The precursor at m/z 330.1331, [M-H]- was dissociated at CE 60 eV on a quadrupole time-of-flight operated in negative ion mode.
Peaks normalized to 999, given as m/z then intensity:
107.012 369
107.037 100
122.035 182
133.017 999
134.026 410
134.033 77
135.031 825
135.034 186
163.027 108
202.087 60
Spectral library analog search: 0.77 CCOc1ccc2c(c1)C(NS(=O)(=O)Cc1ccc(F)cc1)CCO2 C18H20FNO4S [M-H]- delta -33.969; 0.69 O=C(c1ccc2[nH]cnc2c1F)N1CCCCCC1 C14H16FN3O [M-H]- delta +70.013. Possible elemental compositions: C16H20F3NO3 (+2.6 ppm), C9H26ClN7S2 (+7.3 ppm), C13H24F3NO3S (-7.6 ppm), C11H18F5N5O (-8.4 ppm); 49 CHNOPSFCl formulas within 10 ppm. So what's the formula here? C16H20F3NO3. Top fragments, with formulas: 202.087 C12H12NO2-. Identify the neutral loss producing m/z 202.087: C4H7F3O. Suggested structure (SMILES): COc1ccc(CNC(=O)CC(F)(F)F)cc1OC1CCCC1.
